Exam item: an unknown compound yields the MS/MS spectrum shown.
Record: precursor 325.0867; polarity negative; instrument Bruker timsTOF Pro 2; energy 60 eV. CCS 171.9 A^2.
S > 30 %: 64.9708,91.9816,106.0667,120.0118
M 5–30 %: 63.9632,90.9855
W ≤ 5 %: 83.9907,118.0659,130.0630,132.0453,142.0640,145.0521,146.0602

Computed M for [M-H]-: 325.0867 + 1.0073 = 326.0940
Accurate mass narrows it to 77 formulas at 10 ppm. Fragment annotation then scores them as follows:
C14H18N2O5S +1.0 ppm, 100%
C12H20F2N2O2S2 +1.7 ppm, 98%
C11H19FN2O6S -2.5 ppm, 98%
C9H19ClN6O3S +3.6 ppm, 97%
C9H18F4N2O4S +5.0 ppm, 86%
Formula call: C14H18N2O5S | +1.0 ppm | RDBE 7
Peak-by-peak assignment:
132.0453 C8H6NO-, loss of C6H11NO4S
120.0118 C3H6NO2S-, loss of C11H11NO3
118.0659 C8H8N-, loss of C6H9NO5S
106.0667 C7H8N-, loss of C7H9NO5S
91.9816 CH2NO2S-, loss of C13H15NO3
90.9855 C2H3O2S-, loss of C12H14N2O3
64.9708 HO2S-, loss of C14H16N2O3
63.9632 O2S-, loss of C14H17N2O3
Annotated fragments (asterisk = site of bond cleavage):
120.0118 *N1CCCS1(=O)=O
106.0667 *Nc1cc(*)ccc1C
90.9855 *CCS(*)(=O)=O
Hence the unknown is Cc1ccc(C(=O)O)cc1NC(=O)CCN1CCCS1(=O)=O, corresponding to C14H18N2O5S.
